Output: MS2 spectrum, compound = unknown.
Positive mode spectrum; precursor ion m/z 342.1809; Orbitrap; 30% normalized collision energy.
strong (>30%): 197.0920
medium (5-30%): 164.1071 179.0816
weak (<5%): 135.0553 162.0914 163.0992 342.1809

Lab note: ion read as [M+H]+, so M = 342.1809 - 1.0073 = 341.1736 Da.
Accurate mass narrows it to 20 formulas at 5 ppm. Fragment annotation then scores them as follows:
C17H25F2N3S -0.3 ppm, 66%
C19H23N3O3 -0.9 ppm, 100%
C14H24ClN7O +1.6 ppm, 34%
C14H26F3N3OS -3.6 ppm, 66%
C16H24FN3O4 -4.3 ppm, 100%
Equal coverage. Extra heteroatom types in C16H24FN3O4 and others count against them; C19H23N3O3 stands (-0.9 ppm, RDBE 10).
Sub-formulas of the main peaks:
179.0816 C9H11N2O2+, loss of C10H13NO
164.1071 C10H14NO+, loss of C9H10N2O2
163.0992 C10H13NO+, loss of C9H11N2O2
135.0553 C7H7N2O+, loss of C12H17NO2
Rough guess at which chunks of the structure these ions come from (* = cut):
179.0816 *C(=O)c1n[nH]c2c1CC(C)OC2C
164.1071 *N1CCCc2cc(OC)ccc21
163.0992 *N1CCCc2cc(OC)ccc21
All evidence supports C19H23N3O3 with the connectivity COc1ccc2c(c1)CCCN2C(=O)c1n[nH]c2c1CC(C)OC2C.
